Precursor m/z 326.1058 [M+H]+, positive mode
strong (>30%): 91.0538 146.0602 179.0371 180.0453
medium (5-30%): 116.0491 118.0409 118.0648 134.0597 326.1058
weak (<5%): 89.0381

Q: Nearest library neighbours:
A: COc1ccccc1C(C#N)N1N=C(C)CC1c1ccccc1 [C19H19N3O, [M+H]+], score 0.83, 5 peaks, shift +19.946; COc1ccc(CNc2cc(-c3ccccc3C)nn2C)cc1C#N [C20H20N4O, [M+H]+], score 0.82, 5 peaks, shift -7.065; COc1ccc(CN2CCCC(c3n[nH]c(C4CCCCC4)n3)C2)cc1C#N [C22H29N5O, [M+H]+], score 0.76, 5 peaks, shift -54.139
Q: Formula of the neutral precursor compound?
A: C18H16ClN3O
Q: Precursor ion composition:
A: C18H17ClN3O+
Q: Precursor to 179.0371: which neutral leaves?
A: C9H9NO
Q: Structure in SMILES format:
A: COc1ccccc1C(C#N)N1CCC(c2ccc(Cl)cc2)=N1
Q: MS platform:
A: Orbitrap ID-X
Q: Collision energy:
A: NCE 15/20/60 merged
